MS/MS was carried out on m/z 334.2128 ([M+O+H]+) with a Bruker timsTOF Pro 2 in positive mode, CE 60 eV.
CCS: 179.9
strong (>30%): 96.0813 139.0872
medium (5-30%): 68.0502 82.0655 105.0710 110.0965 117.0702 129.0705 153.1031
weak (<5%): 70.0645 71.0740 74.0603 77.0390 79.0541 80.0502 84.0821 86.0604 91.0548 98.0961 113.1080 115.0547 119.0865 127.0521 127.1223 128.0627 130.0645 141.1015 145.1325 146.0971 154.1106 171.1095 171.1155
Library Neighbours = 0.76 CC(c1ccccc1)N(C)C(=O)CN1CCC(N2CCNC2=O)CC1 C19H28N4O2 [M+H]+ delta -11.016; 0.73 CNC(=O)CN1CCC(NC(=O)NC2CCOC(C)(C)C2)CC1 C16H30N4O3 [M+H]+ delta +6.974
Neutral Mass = 317.2103
Candidate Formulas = C18H27N3O2 (+0.9 ppm), C8H25F2N9O2 (+2.1 ppm), C13H27F4N3O (+5.0 ppm), C16H26F3N3 (+8.6 ppm), C15H31N3O2S (-9.7 ppm); 12 CHNOPSFCl formulas within 10 ppm
Formula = C18H27N3O2
Precursor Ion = C18H28N3O3+
Fragments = 139.0872 C7H11N2O+; 117.0702 C9H9+; 96.0813 C6H10N+
Smiles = CCN1CC(C)C(NC(=O)NCC2Cc3ccccc3CO2)C1
